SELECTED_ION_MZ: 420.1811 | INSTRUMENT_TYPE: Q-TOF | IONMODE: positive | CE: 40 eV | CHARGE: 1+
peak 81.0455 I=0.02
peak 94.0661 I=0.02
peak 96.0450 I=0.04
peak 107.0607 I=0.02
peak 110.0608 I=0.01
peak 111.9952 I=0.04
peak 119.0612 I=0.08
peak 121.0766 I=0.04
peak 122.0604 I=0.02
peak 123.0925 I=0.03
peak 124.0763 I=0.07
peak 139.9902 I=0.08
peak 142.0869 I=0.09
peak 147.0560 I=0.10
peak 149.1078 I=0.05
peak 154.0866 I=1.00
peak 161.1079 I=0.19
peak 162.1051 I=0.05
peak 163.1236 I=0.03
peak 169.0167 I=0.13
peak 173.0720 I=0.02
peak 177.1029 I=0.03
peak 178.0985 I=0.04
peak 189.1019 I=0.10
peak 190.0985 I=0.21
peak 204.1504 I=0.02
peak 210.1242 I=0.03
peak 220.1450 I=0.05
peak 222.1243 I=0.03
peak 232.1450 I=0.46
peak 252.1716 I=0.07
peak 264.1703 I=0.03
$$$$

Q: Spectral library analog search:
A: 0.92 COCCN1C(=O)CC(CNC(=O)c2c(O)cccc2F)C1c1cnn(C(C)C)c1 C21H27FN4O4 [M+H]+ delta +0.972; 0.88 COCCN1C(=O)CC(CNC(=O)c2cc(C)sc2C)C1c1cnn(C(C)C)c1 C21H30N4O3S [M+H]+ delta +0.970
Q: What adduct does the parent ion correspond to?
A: [M+H]+
Q: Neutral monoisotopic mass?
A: 419.1724
Q: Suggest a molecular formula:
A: C20H26ClN5O3
Q: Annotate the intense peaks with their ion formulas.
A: 232.1450 C13H18N3O+; 189.1019 C11H13N2O+; 169.0167 C7H6ClN2O+; 161.1079 C10H13N2+; 154.0866 C8H12NO2+; 147.0560 C8H7N2O+; 142.0869 C7H12NO2+; 119.0612 C7H7N2+
Q: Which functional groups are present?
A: amide; lactam; methoxy; pyridine; pyrazole; aryl chloride
Q: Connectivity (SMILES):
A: COCCN1C(=O)CC(CNC(=O)c2cc(Cl)ccn2)C1c1cnn(C(C)C)c1
